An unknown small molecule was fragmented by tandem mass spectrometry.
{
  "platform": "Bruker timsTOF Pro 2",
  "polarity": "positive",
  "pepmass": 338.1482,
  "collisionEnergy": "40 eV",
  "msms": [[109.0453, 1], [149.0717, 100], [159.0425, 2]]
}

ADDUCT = [M+H]+
FORMULA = C17H18F3N3O
SMILES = CN(C(=O)c1cc2n(n1)CCCC2)C(c1ccccc1)C(F)(F)F
NAME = N-methyl-N-(2,2,2-trifluoro-1-phenylethyl)-4H,5H,6H,7H-pyrazolo[1,5-a]pyridine-2-carboxamide
